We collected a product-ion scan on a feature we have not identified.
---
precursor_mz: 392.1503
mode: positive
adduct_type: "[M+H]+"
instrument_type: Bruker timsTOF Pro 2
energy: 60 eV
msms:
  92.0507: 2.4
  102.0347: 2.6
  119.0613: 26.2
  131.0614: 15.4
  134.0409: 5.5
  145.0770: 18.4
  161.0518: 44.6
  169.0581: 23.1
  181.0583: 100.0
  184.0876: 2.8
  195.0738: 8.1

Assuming [M+H]+, subtracting the adduct gives 392.1503 - 1.0073 = 391.1430 Da for the neutral.
114 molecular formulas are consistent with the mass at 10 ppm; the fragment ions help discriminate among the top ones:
C16H18F5N5O -0.3 ppm, 100%
C16H21N7O3S +0.9 ppm, 100%
C16H19ClFN9 -1.5 ppm, 100%
C19H17F4N5 +2.6 ppm, 100%
Coverage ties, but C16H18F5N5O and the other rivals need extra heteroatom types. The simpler C19H17F4N5 is right (+2.6 ppm; RDBE 12).
Annotated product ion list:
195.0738 C10H9F2N2+, loss of C9H9F2N3
181.0583 C9H7F2N2+, loss of C10H11F2N3
169.0581 C8H7F2N2+, loss of C11H11F2N3
161.0518 C9H6FN2+, loss of C10H12F3N3
145.0770 C9H9N2+, loss of C10H9F4N3
131.0614 C8H7N2+, loss of C11H11F4N3
119.0613 C7H7N2+, loss of C12H11F4N3
Assigned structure CC(NCc1nc2ccccc2n1C(F)F)c1nc2ccccc2n1C(F)F; molecular formula C19H17F4N5.
